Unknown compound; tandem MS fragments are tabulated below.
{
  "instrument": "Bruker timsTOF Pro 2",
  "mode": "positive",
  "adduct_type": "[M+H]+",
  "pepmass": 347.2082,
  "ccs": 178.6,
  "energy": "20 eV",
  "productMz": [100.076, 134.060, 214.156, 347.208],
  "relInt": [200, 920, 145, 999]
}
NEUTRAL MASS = 346.2005
FRAGMENTS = 214.156 C10H20N3O2+; 134.060 C8H8NO+; 100.076 C5H10NO+
FORMULA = C18H26N4O3
RDBE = 8
SMILES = CNc1ccccc1C(=O)N1CCN(C(=O)CN2CCOCC2)CC1
